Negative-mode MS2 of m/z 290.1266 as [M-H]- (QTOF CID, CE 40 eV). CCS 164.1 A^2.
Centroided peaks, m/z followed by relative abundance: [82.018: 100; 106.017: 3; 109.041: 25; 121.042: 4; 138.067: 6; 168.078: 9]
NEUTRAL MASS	291.1331
FORMULA	C13H17N5O3
SMILES	Cn1ccc(CC(=O)NC2COCC2Oc2cn[nH]c2)n1
